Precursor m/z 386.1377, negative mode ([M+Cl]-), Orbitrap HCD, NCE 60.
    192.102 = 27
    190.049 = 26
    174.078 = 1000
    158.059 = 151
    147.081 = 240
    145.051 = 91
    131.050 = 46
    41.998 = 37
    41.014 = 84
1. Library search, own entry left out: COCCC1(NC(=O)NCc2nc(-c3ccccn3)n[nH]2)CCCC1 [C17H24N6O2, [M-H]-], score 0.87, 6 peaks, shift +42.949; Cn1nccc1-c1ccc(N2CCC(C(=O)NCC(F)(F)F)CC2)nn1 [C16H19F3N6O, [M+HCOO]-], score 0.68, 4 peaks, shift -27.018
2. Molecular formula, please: C19H21N5O2
3. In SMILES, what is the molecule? CC(O)(CCc1ccccc1)C(=O)NCc1nc(-c2ccccn2)n[nH]1
